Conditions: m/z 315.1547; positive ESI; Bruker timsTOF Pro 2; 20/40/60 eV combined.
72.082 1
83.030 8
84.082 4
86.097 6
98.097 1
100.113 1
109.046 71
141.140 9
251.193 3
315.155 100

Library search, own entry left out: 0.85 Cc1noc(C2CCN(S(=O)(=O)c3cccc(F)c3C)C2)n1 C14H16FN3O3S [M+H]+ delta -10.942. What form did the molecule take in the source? [M+H]+. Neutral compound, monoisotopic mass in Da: 314.1464. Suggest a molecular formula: C15H23FN2O2S. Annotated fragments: 141.140 C8H17N2+; 109.046 C7H6F+; 86.097 C5H12N+; 84.082 C5H10N+. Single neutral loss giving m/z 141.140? C7H7FO2S. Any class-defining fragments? 109.046 = fluorobenzyl. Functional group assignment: tertiary amine, sulfonamide, benzene ring, aryl fluoride. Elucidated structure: CCN1CCCN(S(=O)(=O)Cc2cccc(F)c2)C(C)C1.
